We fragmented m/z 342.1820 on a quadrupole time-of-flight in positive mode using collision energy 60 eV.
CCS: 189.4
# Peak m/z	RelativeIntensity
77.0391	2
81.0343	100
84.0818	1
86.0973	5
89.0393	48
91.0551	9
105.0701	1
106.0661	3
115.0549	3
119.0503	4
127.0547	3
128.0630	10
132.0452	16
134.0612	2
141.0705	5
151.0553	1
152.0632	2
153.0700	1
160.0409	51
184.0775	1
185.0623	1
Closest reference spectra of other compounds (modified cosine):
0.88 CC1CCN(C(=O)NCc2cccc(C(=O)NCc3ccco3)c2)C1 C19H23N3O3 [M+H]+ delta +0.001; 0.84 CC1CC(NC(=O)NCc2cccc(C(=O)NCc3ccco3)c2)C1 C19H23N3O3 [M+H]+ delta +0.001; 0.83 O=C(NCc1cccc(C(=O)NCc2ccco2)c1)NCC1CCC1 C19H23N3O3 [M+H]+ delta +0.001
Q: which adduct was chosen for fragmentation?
[M+H]+
Based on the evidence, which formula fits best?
C19H23N3O3
Annotated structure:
CN(C(=O)NCc1cccc(C(=O)NCc2ccco2)c1)C1CCC1
